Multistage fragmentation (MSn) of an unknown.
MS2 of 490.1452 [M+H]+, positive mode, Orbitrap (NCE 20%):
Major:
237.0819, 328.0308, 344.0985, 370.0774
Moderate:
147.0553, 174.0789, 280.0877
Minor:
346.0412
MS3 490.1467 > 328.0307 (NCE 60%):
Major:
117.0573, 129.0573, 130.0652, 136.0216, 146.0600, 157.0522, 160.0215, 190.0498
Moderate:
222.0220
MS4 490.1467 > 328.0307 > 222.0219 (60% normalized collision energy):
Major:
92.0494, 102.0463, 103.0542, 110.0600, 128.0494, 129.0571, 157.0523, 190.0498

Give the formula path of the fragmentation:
C23H28N3O5S2+ -(C10H14N2)-> C13H14NO5S2+
What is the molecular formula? C23H27N3O5S2. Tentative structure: CCCS(=O)(=O)c1c(S(=O)(=O)CCC)c2c(C)cccn2c1C(=O)NN=Cc1ccccc1.
